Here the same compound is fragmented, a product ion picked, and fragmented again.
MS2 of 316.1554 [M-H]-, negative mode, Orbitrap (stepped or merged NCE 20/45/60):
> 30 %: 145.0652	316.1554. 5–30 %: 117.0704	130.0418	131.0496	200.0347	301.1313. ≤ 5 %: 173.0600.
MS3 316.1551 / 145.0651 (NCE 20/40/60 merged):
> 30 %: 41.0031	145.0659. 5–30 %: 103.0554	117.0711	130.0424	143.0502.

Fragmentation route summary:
C18H22NO4-, minus C8H13NO3 gives C10H9O-
State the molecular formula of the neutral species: C18H23NO4. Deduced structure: CC(C)OCCCN1C(=O)C(O)=C(C(C)=O)C1c1ccccc1. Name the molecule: 4-acetyl-3-hydroxy-1-(3-isopropoxypropyl)-5-phenyl-1,5-dihydro-2H-pyrrol-2-one.
